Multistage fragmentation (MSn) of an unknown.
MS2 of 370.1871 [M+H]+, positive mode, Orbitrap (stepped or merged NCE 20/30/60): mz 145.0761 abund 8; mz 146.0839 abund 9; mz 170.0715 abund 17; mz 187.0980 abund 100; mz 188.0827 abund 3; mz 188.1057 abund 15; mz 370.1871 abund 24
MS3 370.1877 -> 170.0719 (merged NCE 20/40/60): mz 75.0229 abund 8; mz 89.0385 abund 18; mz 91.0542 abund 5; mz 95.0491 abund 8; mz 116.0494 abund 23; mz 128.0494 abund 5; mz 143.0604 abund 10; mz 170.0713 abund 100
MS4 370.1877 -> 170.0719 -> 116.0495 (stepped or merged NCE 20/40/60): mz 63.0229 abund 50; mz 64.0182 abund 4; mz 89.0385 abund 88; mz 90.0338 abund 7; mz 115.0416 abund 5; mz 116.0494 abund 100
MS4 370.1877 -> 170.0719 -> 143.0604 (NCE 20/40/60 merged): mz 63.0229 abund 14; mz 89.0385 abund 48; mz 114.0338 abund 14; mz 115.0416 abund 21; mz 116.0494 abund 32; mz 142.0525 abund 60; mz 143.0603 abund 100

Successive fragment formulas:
C19H24N5O3+ -(C9H16N2O3)-> C10H8N3+ -(C2H2N2)-> C8H6N+
C19H24N5O3+ -(C9H16N2O3)-> C10H8N3+ -(CHN)-> C9H7N2+
- Anyone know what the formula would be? C19H23N5O3
- Inferred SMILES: COc1cc(NCc2ccc3nc(N)nc(N)c3c2C)cc(OC)c1OC
- Identity: trimetrexate
